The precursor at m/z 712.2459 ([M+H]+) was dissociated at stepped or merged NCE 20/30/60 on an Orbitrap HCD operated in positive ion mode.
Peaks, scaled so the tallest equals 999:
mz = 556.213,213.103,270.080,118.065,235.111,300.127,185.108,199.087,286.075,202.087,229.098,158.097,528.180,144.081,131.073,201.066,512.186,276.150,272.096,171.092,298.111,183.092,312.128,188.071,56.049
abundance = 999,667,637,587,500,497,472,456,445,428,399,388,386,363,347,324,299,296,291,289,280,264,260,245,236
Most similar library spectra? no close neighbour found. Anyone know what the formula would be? C39H39Cl2N5O4. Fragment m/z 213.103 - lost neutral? C26H27Cl2N3O3. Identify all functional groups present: carboxylic acid; lactam; benzene ring; indole; pyrazole; aryl chloride. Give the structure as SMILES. Cc1cc(OCCCc2c3n(c4c(-c5c(C)nn(C)c5C)c(Cl)ccc24)C(C)CN(c2cn(C)c4ccc(C(=O)O)cc24)C3=O)cc(C)c1Cl.
